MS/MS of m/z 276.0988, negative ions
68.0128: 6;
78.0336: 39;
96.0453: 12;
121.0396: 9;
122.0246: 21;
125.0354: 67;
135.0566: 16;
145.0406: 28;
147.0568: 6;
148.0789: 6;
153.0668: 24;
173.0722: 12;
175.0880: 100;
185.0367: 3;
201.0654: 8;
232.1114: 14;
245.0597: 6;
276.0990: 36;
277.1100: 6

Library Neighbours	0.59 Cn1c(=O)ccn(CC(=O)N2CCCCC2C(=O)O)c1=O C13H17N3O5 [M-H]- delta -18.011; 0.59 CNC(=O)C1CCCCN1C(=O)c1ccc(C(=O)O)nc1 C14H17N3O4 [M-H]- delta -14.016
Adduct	[M-H]-
Formula	C13H15N3O4
Groups	carboxylic acid; amide; pyridine; pyrrolidine
Smiles	CNC(=O)C1CCCN1C(=O)c1ccc(C(=O)O)nc1
Instrument	Bruker timsTOF Pro 2
Collision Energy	stepped 20/40/60 eV
Ccs	178.4
